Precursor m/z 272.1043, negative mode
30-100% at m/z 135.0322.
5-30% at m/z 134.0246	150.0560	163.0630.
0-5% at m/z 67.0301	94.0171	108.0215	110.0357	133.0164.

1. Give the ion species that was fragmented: [M-H]-
2. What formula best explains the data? C14H15N3O3
3. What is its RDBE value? 9
4. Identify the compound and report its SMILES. COc1ccc2c(c1)C(NC(=O)c1cn[nH]c1)CCO2
5. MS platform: Bruker timsTOF Pro 2
6. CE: 40 eV
7. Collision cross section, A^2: 169.1
